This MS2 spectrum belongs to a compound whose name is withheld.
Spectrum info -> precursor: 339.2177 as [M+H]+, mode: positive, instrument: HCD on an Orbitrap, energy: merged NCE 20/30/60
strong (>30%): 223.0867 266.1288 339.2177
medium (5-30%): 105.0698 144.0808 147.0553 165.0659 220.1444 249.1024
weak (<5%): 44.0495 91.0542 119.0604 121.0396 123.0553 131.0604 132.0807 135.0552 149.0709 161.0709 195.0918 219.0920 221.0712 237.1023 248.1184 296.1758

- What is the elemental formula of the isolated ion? C20H27N4O+
- Determine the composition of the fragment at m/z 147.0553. C8H7N2O+
- Marker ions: 91.0542 = benzyl/tropylium
- Empirical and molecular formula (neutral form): C20H26N4O
- Any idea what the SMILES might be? CCN(CC)C(=O)c1cccnc1N1CCNC(c2ccccc2)C1
- Which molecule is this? N,N-DIETHYL-2-(3-PHENYLPIPERAZIN-1-YL)PYRIDINE-3-CARBOXAMIDE
